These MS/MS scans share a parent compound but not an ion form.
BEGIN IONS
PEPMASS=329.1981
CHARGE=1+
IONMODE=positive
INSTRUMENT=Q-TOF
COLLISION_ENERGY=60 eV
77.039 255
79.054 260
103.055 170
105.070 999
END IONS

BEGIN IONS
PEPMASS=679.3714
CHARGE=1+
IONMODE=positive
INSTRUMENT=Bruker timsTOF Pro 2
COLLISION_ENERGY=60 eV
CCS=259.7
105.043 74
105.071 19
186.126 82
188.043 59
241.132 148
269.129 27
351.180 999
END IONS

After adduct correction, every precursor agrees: 328.1908 from 329.1981 as [M+H]+; 328.1911 from 679.3714 as [2M+Na]+.
Molecular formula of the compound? C18H24N4O2
Can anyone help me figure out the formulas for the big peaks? from the [M+H]+ precursor, 105.070 C8H9+, 103.055 C8H7+, 79.054 C6H7+, 77.039 C6H5+
Identify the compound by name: 3-[(3-cyclopropyl-1,2,4-oxadiazol-5-yl)methyl]-1-[(4-methylphenyl)methyl]-1-propylurea
Inferred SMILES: o1nc(C2CC2)nc1CNC(=O)N(CCC)Cc1ccc(C)cc1
